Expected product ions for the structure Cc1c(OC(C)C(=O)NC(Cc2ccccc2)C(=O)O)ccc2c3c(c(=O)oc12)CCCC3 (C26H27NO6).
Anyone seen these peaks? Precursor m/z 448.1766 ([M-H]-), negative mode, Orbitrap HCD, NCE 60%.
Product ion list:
HIGH (>30%): 229.0860. MID (5-30%): 201.0548.
